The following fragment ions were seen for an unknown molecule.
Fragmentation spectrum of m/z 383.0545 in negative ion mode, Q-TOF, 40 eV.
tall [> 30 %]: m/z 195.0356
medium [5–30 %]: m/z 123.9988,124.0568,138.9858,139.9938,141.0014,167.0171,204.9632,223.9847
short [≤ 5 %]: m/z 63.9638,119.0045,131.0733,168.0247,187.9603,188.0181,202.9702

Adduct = [M-H]-
Formula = C16H17FN2O4S2
Smiles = c1(F)ccccc1N(C)S(=O)(=O)c1cccc(S(=O)(=O)NC2CC2)c1
